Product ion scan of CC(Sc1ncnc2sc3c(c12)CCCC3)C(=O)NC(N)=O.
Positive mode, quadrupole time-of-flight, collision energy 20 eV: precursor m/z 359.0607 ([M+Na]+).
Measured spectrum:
#1 277.0466[89] C13H13N2OS2+
#2 279.0445[9]
#3 299.0283[100] C13H12N2NaOS2+
#4 301.0235[10] C13H9N4OS2+
#5 316.0545[3] C13H15N3NaOS2+
#6 359.0605[58] C14H16N4NaO2S2+
CCS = 191.4
